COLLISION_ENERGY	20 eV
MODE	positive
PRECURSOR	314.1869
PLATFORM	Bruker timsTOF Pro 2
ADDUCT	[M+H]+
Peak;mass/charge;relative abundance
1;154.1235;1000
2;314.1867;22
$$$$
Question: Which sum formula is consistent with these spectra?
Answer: C18H23N3O2
Question: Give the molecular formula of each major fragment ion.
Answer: 154.1235 C9H16NO+
Question: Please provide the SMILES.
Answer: c1ccc(Cc2noc(CN3CCOC4CCCCC43)n2)cc1
